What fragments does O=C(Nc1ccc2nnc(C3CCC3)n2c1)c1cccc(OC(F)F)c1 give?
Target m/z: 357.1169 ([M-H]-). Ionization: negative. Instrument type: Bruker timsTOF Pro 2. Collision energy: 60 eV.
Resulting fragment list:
185.047, 100 (C9H5N4O-); 157.052, 63 (C8H5N4-); 261.080, 37; 123.026, 36 (C7H4FO-); 134.036, 34; 262.085, 20; 158.036, 14 (C8H4N3O-); 75.024, 6 (C6H3-); 132.021, 4; 95.032, 4; 329.082, 4; 236.084, 4; 236.091, 3; 89.015, 3; 106.041, 3; 142.041, 2 (C8H4N3-).
CCS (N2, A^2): 188.8
